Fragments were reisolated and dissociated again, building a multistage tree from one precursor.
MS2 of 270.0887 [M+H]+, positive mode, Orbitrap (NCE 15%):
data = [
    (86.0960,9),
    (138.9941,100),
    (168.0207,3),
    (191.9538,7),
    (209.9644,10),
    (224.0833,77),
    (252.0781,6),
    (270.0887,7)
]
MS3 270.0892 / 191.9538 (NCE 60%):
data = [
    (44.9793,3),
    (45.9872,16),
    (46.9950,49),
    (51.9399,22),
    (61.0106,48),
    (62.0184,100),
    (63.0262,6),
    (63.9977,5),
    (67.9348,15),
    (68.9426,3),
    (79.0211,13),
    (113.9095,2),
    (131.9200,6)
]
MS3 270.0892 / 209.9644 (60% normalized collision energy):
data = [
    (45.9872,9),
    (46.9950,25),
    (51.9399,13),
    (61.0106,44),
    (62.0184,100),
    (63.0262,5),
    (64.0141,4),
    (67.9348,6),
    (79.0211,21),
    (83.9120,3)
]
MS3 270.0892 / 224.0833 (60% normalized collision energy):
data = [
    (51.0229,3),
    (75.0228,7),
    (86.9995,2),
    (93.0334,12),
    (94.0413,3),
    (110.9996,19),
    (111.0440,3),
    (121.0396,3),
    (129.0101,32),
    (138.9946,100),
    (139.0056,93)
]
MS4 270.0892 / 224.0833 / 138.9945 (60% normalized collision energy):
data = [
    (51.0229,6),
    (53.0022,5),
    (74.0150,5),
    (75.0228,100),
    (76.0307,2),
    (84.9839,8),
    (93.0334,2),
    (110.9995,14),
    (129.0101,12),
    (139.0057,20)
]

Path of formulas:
C13H17ClNO3+, minus CH2O2 gives C12H15ClNO+, minus C5H11N gives C7H4ClO+
FORMULA	C13H16ClNO3
SMILES	CC(C)CC(NC(=O)c1ccccc1Cl)C(=O)O
